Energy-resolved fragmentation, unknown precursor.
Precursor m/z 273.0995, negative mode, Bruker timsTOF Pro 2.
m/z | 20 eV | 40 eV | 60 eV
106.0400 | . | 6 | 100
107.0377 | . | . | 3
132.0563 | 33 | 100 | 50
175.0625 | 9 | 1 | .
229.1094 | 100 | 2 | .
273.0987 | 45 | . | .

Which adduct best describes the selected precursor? [M-H]-
Fragment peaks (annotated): 229.1094 C12H13N4O-, 132.0563 C7H6N3-
Which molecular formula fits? C13H14N4O3
Structural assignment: Cc1[nH]nc2ncc(C(=O)N3CCC(C(=O)O)C3)cc12
